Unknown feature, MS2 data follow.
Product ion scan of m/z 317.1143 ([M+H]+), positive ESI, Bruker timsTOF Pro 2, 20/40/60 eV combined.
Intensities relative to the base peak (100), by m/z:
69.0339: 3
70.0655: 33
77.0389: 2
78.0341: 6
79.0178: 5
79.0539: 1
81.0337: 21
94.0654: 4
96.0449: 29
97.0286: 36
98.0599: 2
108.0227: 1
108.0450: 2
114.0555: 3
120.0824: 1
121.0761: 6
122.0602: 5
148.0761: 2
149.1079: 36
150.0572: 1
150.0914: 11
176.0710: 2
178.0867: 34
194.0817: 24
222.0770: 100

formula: C16H16N2O5
groups: carboxylic acid; amide; pyridine; pyrrolidine; furan
smiles: O=C(O)C1CCCN1C(=O)c1ccc(Cn2ccccc2=O)o1
